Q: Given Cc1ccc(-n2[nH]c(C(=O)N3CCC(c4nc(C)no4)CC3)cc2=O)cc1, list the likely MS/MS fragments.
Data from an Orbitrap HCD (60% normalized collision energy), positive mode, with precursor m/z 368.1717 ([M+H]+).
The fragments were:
peak_list = [(68.013, 7), (79.054, 20), (91.054, 4), (103.054, 6), (106.065, 8), (118.065, 9), (130.065, 16), (145.076, 5), (146.060, 24), (158.047, 7), (201.066, 8), (219.076, 100)]
